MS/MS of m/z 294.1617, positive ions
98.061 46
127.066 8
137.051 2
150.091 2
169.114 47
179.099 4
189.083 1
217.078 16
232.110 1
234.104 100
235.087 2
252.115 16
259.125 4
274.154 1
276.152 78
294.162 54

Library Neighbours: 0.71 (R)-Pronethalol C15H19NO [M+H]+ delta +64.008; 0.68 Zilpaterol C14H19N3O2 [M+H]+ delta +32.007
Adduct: [M+H]+
Candidate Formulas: C15H20FN3O2 (+1.6 ppm), C12H21F2N3O3 (-2.3 ppm), C13H19F4N3 (+9.9 ppm); 15 CHNOPSFCl formulas within 10 ppm
Formula: C15H20FN3O2
Smiles: CC(C)Nc1cccc(F)c1NC(=O)C1CCCC(=O)N1
Instrument: Bruker timsTOF Pro 2
Collision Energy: 20 eV
Ccs: 167.2
